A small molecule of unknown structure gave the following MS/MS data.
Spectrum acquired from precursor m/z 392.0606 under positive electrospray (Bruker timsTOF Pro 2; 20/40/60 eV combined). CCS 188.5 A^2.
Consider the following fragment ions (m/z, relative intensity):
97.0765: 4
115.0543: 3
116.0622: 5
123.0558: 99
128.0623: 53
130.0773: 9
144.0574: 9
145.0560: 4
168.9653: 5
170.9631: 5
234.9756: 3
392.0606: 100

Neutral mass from [M+H]+: 392.0606 - 1.0073 = 391.0533 Da.
Elemental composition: C17H18BrN3O3, +0.4 ppm, RDBE 10.
Diagnostic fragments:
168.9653 C7H6Br+, loss of C10H13N3O3
144.0574 C8H6N3+, loss of C9H13BrO3
130.0773 C10H10+, loss of C7H9BrN3O3
128.0623 C10H8+, loss of C7H11BrN3O3
123.0558 C6H7N2O+, loss of C11H12BrNO2
Which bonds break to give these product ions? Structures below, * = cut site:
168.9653 *C(*)c1ccc(Br)cc1
123.0558 *C(=O)c1cc(C)nn1C
Structure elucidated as Cc1cc(C(=O)N2CC(C(=O)O)C(c3ccc(Br)cc3)C2)n(C)n1; its formula is C17H18BrN3O3.
